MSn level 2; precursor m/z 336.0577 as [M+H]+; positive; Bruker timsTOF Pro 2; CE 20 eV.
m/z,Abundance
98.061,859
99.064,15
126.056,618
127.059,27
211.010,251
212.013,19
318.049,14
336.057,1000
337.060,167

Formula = C15H14ClN3O2S
Smiles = O=C(CN1CCCC1=O)Nc1cccnc1-c1ccc(Cl)s1
Name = N-[2-(5-chlorothiophen-2-yl)pyridin-3-yl]-2-(2-oxopyrrolidin-1-yl)acetamide
